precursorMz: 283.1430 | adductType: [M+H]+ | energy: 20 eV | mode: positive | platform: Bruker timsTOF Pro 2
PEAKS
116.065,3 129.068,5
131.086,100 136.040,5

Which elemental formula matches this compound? C17H18N2O2. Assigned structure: c1ccc(C(NC(=O)Cn2ccccc2=O)C2CC2)cc1.
